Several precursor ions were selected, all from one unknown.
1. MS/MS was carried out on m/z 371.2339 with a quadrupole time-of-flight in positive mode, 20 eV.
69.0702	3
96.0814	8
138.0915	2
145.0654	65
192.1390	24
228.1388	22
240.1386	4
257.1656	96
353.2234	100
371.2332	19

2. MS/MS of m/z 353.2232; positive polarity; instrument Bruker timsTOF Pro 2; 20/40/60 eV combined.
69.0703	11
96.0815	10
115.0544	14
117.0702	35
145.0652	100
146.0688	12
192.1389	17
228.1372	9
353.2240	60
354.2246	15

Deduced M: 370.2266 from 371.2339 as [M+H]+; 370.2265 from 353.2232 as [M+H-H2O]+.
{"formula": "C22H30N2O3", "fragments": "from the [M+H]+ precursor, 353.2234 C22H29N2O2+, 257.1656 C16H21N2O+, 228.1388 C15H18NO+, 192.1390 C12H18NO+, 145.0654 C10H9O+", "smiles": "C=CC(C)(C)C(=O)N1CCC(O)(CNC(=O)c2cccc3c2CCC3)CC1"}
